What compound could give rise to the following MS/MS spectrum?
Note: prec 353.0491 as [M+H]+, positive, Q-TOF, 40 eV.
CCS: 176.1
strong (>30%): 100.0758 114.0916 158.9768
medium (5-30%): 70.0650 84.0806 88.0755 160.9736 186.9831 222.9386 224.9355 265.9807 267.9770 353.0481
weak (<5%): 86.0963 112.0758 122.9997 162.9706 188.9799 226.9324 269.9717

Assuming [M+H]+, what neutral mass results? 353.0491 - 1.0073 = 352.0418 Da.
My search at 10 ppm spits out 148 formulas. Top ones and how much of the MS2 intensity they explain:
C11H12Cl2F2N6O +0.1 ppm, 93%
C10H12ClF2N6O2P +0.7 ppm, 93%
C13H18Cl2N2O3S +0.9 ppm, 93%
C12H12N6O3S2 +1.7 ppm, 93%
Both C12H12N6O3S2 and C13H18Cl2N2O3S rationalize the MS/MS pattern to the same extent, and the correct formula is C13H18Cl2N2O3S (+0.9 ppm, RDBE 5).
Taking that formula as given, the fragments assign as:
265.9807 C9H10Cl2NO2S+, loss of morpholine (C4H9NO)
222.9386 C7H5Cl2O2S+, loss of C6H14N2O
158.9768 C7H5Cl2+, loss of C6H14N2O3S
114.0916 C6H12NO+, loss of C7H7Cl2NO2S
100.0758 C5H10NO+, loss of C8H9Cl2NO2S; methylene-morpholinium
84.0806 C5H10N+, loss of C8H9Cl2NO3S
70.0650 C4H8N+, loss of C9H11Cl2NO3S
Interpreted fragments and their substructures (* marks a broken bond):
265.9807 *CCNS(=O)(=O)c1cc(Cl)c(Cl)cc1C
222.9386 *S(=O)(=O)c1cc(Cl)c(Cl)cc1C
158.9768 *c1cc(Cl)c(Cl)cc1C
114.0916 *CCN1CCOCC1
Which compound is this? 4,5-dichloro-2-methyl-N-[2-(morpholin-4-yl)ethyl]benzene-1-sulfonamide, C13H18Cl2N2O3S, SMILES C(CNS(=O)(=O)c1cc(Cl)c(Cl)cc1C)N1CCOCC1.
